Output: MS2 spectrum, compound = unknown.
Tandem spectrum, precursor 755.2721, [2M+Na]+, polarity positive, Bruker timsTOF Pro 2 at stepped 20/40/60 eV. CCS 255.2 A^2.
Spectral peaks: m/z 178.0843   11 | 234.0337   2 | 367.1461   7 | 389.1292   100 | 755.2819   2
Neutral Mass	366.1403
Precursor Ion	C30H42F6N4NaO10+
Fragments	178.0843 C8H13NNaO2+
Formula	C15H21F3N2O5
Rdbe	5
Groups	carboxylic acid, amide, lactam, trifluoromethyl
Smiles	O=C(O)CCN(CC1CCCO1)C(=O)C1CC(=O)N(CC(F)(F)F)C1
Name	3-{1-[5-oxo-1-(2,2,2-trifluoroethyl)pyrrolidin-3-yl]-N-[(oxolan-2-yl)methyl]formamido}propanoic acid
